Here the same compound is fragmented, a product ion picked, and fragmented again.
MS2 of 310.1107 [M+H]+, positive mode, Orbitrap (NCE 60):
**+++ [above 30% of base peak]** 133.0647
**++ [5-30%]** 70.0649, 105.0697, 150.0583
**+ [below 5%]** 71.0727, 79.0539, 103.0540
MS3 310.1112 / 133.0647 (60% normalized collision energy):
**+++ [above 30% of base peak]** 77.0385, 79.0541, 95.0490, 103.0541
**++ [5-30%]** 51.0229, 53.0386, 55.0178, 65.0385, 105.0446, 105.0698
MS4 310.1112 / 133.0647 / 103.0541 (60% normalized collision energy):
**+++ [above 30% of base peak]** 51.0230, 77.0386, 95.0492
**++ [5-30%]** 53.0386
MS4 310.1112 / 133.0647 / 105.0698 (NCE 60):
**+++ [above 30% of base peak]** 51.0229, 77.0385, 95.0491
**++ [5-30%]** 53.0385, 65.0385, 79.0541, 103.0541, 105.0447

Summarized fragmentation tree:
C15H20NO4S+, minus C6H11NO3S gives C9H9O+, minus CH2O gives C8H7+
C15H20NO4S+, minus C6H11NO3S gives C9H9O+, minus CO gives C8H9+
MolecularFormula: C15H19NO4S
Suggested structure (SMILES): CS(=O)(=O)C1CCN(C(=O)Cc2ccc3c(c2)CCO3)C1
